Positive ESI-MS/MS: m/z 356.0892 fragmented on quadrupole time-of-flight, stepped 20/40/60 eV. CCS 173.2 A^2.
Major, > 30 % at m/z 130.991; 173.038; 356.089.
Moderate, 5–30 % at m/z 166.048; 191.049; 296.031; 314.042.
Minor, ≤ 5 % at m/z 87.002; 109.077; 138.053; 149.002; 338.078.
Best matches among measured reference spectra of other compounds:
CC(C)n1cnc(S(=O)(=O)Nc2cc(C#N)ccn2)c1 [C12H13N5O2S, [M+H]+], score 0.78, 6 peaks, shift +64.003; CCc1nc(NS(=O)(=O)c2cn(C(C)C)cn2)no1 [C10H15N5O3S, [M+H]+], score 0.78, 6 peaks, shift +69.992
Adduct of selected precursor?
[M+H]+
Neutral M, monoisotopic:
355.0814
Which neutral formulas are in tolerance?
C12H16F3N3O4S (+1.6 ppm), C8H21ClF2N5O2PS (+2.6 ppm), C17H16ClF2NO3 (+9.1 ppm); 111 CHNOPSFCl formulas within 10 ppm
Molecular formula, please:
C12H16F3N3O4S
Which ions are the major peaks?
173.038 C6H9N2O2S+; 166.048 C6H7F3NO+; 130.991 C3H3N2O2S+
Inferred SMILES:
CC(C)n1cnc(S(=O)(=O)N2CC(C(=O)O)C(C(F)(F)F)C2)c1
Compound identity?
(3S,4S)-1-{[1-(propan-2-yl)-1H-imidazol-4-yl]sulfonyl}-4-(trifluoromethyl)pyrrolidine-3-carboxylic acid
